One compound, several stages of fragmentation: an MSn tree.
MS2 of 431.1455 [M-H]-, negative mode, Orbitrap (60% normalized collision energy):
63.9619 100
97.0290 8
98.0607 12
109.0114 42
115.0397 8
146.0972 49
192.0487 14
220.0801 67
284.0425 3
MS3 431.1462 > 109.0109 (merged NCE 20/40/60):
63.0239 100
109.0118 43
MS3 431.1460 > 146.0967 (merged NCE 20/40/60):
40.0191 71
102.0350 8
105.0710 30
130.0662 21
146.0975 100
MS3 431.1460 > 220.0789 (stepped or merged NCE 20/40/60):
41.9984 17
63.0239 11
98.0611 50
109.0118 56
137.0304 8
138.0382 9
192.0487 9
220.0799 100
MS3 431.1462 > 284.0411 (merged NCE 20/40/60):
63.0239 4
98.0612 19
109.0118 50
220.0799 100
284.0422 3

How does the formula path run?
C22H27N2O3S2- -(C16H22N2O3S)-> C6H5S-
C22H27N2O3S2- -(C12H15NO3S2)-> C10H12N-
C22H27N2O3S2- -(C10H13NO2S)-> C12H14NOS-
C22H27N2O3S2- -(C10H13N)-> C12H14NO3S2-
1. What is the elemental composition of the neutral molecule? C22H28N2O3S2
2. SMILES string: CCc1ccc(C(C)NS(=O)(=O)c2cc3c(s2)CCN(C(=O)C2CCC2)C3)cc1
3. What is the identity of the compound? 5-CYCLOBUTANECARBONYL-N-[1-(4-ETHYLPHENYL)ETHYL]-4H,5H,6H,7H-THIENO[3,2-C]PYRIDINE-2-SULFONAMIDE
